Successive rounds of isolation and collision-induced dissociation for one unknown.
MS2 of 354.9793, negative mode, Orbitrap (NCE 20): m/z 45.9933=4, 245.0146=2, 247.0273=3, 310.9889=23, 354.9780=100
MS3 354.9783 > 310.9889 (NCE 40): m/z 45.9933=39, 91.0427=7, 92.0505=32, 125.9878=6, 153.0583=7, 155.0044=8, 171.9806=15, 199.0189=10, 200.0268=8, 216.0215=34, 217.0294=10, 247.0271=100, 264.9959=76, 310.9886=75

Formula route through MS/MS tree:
C13H8ClN2O6S- -(CO2)-> C12H8ClN2O4S-
ADDUCT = [M-H]-
FORMULA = C13H9ClN2O6S
CLASS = Benzenoids > Benzene and substituted derivatives > Sulfanilides
SMILES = O=C(O)c1ccccc1NS(=O)(=O)c1ccc(Cl)c([N+](=O)[O-])c1
